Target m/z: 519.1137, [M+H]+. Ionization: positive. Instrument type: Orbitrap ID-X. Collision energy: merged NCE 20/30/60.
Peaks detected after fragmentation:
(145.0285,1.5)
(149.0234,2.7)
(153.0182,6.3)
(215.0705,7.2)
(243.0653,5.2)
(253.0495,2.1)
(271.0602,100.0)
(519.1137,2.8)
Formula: C24H22O13
Smiles: O=C(O)CC(=O)OCC1OC(Oc2cc(O)c3c(=O)c(-c4ccc(O)cc4)coc3c2)C(O)C(O)C1O
Name: Malonylgenistin
Main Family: Fabaceae
